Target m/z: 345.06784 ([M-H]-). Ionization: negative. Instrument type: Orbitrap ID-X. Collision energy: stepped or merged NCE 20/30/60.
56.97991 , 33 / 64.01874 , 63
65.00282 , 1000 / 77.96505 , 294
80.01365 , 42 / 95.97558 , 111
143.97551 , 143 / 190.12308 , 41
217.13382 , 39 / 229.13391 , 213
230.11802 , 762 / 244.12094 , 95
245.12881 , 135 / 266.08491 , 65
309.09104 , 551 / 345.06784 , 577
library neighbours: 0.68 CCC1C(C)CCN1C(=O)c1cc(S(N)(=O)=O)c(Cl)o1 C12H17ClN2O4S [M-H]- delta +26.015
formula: C14H19ClN2O4S
precursor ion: C14H18ClN2O4S-
groups: amide; sulfonamide; furan; aryl chloride
smiles: CC(NC(=O)c1cc(S(N)(=O)=O)c(Cl)o1)C1CC2CCC1C2
name: N-(1-{bicyclo[2.2.1]heptan-2-yl}ethyl)-5-chloro-4-sulfamoylfuran-2-carboxamide
